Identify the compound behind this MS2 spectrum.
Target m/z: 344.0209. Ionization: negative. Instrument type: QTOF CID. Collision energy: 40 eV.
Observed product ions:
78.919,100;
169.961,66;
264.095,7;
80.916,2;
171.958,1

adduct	[M-H]-
neutral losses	BrH (hydrogen bromide) to 264.095
diagnostic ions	78.919 = bromide
formula	C16H13BrFN3
rdbe	11
groups	aniline nitrogen, benzene ring, pyrazole, aryl fluoride, aryl bromide
smiles	Fc1ccc(-c2n[nH]cc2CNc2ccc(Br)cc2)cc1
